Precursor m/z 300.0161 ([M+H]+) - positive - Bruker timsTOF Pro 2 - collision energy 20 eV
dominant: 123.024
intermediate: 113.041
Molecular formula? C12H10FNO3S2. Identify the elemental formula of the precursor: C12H11FNO3S2+. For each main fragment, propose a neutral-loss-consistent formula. 123.024 C7H4FO+. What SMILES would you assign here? CS(=O)(=O)c1ccsc1NC(=O)c1cccc(F)c1.
